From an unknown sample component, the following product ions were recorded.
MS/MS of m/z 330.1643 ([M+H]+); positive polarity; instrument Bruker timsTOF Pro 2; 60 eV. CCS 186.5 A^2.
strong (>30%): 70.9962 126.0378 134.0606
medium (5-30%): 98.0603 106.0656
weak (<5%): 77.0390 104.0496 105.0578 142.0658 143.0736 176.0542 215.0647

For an [M+H]+ ion, the uncharged species has mass 330.1643 - 1.0073 = 329.1570 Da.
40 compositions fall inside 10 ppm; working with C18H23N3OS (+2.6 ppm; RDBE 9).
The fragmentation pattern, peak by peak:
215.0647 C12H11N2S+, loss of C6H13NO
143.0736 C10H9N+, loss of C8H15N2OS
134.0606 C8H8NO+, loss of C10H16N2S
126.0378 C6H8NS+, loss of C12H16N2O
106.0656 C7H8N+, loss of C11H16N2OS
105.0578 C7H7N+, loss of C11H17N2OS
104.0496 C7H6N+, loss of C11H18N2OS
98.0603 C5H8NO+, loss of C13H16N2S
77.0390 C6H5+, loss of C12H19N3OS; phenyl
Fragment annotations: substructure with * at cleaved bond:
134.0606 *Nc1ccc(C(*)=O)cc1C
126.0378 *Cc1csc(CC)n1
106.0656 *Nc1ccc(*)cc1C
105.0578 *Nc1ccc(*)cc1C
On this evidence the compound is N-[(2-ethyl-1,3-thiazol-4-yl)methyl]-2-methyl-4-(pyrrolidine-1-carbonyl)aniline (C18H23N3OS), SMILES C1CCCN1C(=O)c1ccc(NCc2csc(CC)n2)c(C)c1.
